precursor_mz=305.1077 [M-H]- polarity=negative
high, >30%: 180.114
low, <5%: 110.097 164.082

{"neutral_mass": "306.1150", "formula": "C14H18N4O2S", "precursor_ion": "C14H17N4O2S-", "smiles": "CC1CCN(C(=O)Nc2nnc(-c3ccco3)s2)CC1C", "name": "N-[5-(furan-2-yl)-1,3,4-thiadiazol-2-yl]-3,4-dimethylpiperidine-1-carboxamide", "instrument": "Bruker timsTOF Pro 2", "collision_energy": "60 eV", "ccs": "177.5"}
